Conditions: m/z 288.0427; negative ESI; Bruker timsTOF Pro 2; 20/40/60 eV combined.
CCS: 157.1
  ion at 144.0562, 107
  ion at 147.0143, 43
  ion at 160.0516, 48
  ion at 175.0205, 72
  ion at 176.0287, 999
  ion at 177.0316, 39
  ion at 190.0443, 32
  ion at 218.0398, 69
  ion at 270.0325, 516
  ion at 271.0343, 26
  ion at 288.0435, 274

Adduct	[M-H]-
Formula	C11H10F3N3OS
Fragments	270.0325 C11H7F3N3S-; 218.0398 C10H8N3OS-; 190.0443 C9H8N3S-; 176.0287 C8H6N3S-; 144.0562 C8H6N3-
Smiles	C(F)(F)(F)C(O)CSc1nnc(-c2ccccc2)[nH]1
